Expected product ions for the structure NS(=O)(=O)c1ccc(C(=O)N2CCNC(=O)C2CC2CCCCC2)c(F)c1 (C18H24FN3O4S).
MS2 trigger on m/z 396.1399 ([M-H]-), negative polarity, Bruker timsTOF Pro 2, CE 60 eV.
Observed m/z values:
88.0201/9 89.0274/11 90.0349/5[C6H4N-] 109.0337/100 110.0178/6 135.0361/9
137.0283/27 153.9967/44[C6H4NO2S-] 159.0551/10[C9H7N2O-] 172.9955/67[C6H4FNO2S-] 174.0029/24[C6H5FNO2S-] 215.0696/8
